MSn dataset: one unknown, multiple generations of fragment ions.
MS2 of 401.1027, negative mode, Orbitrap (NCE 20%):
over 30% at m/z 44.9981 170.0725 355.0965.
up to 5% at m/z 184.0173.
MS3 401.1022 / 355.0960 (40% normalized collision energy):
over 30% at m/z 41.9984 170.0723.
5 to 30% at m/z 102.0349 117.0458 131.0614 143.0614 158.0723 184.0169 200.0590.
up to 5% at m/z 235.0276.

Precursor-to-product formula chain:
C19H18ClN4O4-, minus CH2O2 gives C18H16ClN4O2-
What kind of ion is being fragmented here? [M+HCOO]-. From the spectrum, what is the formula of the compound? C18H17ClN4O2. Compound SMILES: COc1cc(Cl)cc(C(=O)NCCc2cnn(-c3ccccc3)n2)c1.
